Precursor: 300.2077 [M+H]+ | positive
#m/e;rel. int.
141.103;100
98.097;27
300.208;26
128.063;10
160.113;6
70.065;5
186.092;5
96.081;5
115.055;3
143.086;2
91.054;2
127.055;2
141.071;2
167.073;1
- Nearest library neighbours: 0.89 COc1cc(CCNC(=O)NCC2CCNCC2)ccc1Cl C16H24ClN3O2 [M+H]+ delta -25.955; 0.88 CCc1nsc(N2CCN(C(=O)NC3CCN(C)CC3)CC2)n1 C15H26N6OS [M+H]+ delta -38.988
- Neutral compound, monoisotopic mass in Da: 299.1998
- From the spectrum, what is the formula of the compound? C18H25N3O
- For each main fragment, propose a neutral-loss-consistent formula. 186.092 C12H12NO+, 160.113 C11H14N+, 141.103 C7H13N2O+, 128.063 C10H8+, 98.097 C6H12N+, 96.081 C6H10N+, 70.065 C4H8N+
- Interpret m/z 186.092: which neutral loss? C6H14N2
- Which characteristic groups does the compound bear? tertiary amine, urea, benzene ring, pyrrolidine
- Write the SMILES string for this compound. CN1CCCC1CNC(=O)N1CCC=C(c2ccccc2)C1
- MS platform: Bruker timsTOF Pro 2
- Which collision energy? stepped 20/40/60 eV
- Collision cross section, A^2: 179.2
